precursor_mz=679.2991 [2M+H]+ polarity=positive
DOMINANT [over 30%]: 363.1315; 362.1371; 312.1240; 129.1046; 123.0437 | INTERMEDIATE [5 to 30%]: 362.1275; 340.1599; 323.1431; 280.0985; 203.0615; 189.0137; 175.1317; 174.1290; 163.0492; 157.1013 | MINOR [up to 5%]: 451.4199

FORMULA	C20H21NO4
FRAGMENTS	312.1240 C18H18NO4+, 280.0985 C17H14NO3+, 174.1290 C12H16N+, 157.1013 C12H13+, 123.0437 C7H7O2+
GROUPS	carboxylic acid, amide, benzene ring, furan
SMILES	Cc1coc(CC(=O)O)c1C(=O)N1Cc2cccc3c2C(CCC3)C1
NAME	2-(3-{3-azatricyclo[7.3.1.0,5,13]trideca-1(13),9,11-triene-3-carbonyl}-4-methylfuran-2-yl)acetic acid
INSTRUMENT	Bruker timsTOF Pro 2
COLLISION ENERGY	60 eV
CCS	249.3
